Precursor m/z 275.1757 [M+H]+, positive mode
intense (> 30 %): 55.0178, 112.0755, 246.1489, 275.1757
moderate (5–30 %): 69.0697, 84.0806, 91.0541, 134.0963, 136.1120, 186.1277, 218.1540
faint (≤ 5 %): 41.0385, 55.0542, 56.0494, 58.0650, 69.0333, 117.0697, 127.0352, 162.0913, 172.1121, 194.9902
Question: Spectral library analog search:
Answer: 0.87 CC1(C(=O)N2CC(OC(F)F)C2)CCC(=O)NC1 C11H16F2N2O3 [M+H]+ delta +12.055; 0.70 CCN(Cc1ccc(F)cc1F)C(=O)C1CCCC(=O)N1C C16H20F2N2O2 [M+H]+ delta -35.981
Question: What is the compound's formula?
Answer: C16H22N2O2
Question: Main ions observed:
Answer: 246.1489 C15H20NO2+, 218.1540 C14H20NO+, 186.1277 C13H16N+, 134.0963 C9H12N+, 112.0755 C6H10NO+, 84.0806 C5H10N+, 69.0697 C5H9+, 55.0178 C3H3O+
Question: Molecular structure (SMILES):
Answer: CCc1cc(NC(=O)C2(C)CCC(=O)NC2)ccc1C
Question: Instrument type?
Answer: Orbitrap ID-X, MSn scans merged into one pseudo-MS2
Question: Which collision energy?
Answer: stepped or merged NCE 20/30/40/60
